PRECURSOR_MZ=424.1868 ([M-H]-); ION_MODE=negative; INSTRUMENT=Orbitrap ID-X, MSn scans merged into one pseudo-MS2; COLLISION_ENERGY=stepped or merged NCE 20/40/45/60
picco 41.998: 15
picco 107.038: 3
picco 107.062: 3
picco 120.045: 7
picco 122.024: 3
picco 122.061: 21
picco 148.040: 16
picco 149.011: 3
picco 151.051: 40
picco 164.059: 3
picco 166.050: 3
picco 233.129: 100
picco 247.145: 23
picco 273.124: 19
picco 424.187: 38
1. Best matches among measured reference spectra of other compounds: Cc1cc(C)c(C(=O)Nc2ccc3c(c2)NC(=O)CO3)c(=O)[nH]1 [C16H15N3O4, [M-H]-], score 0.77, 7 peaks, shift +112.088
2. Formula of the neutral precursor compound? C23H27N3O5
3. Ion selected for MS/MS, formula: C23H26N3O5-
4. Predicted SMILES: O=C(Cn1c2c(c(=O)n(C3CCCCC3)c1=O)CCC2)Nc1ccc2c(c1)OCCO2
